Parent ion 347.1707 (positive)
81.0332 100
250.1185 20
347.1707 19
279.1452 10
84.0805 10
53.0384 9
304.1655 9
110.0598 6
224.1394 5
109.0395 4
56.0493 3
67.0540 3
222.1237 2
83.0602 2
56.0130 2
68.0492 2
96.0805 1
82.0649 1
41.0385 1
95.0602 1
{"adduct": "[M+H]+", "formula": "C17H22N4O4", "smiles": "c1(CNC(=O)N2CCCC(OCc3nc(C4CC4)no3)C2)ccco1", "name": "3-[(3-CYCLOPROPYL-1,2,4-OXADIAZOL-5-YL)METHOXY]-N-[(FURAN-2-YL)METHYL]PIPERIDINE-1-CARBOXAMIDE", "instrument": "Orbitrap ID-X, MSn scans merged into one pseudo-MS2", "collision_energy": "NCE 15/20/40/60 merged"}
